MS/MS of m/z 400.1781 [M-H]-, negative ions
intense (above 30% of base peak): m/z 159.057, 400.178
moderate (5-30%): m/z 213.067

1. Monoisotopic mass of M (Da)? 401.1852
2. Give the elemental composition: C23H23N5O2
3. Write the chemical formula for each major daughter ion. 213.067 C12H9N2O2-; 159.057 C9H7N2O-
4. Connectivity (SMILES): c1cc(C)c2ncn(CCC(=O)Nc3ccc4nc(N(C)C)ccc4c3)c(=O)c2c1
5. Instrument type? Bruker timsTOF Pro 2
6. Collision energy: 20 eV
7. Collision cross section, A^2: 209.4
